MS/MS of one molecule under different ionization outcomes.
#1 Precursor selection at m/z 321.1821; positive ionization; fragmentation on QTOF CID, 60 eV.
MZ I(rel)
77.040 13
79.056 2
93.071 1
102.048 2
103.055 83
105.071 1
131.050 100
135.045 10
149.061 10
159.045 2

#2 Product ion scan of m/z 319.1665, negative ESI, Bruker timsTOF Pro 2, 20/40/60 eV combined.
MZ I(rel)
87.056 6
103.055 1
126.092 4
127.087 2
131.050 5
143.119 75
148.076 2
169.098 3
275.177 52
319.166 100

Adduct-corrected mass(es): 320.1748 from 321.1821 as [M+H]+, 320.1738 from 319.1665 as [M-H]-.
Molecular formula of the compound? C17H24N2O4. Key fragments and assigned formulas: from the [M+H]+ precursor, 149.061 C9H9O2+; 135.045 C8H7O2+; 131.050 C9H7O+; 103.055 C8H7+; 77.040 C6H5+. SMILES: CC(NC(=O)CCc1ccccc1C(=O)O)C(=O)NC(C)(C)C.
